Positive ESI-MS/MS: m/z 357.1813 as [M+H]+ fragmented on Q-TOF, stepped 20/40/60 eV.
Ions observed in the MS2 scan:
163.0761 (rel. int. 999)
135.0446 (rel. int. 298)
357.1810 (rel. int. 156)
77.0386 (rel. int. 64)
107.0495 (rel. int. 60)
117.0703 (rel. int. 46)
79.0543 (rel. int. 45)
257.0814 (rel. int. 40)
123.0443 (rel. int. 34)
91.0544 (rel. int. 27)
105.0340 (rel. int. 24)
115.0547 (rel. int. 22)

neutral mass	356.1736
diagnostic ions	91.0544 = benzyl/tropylium, 77.0386 = phenyl
formula	C20H24N2O4
rdbe	10
smiles	O=C(c1ccoc1)N1CCC(NCc2cccc3c2OCCCO3)CC1
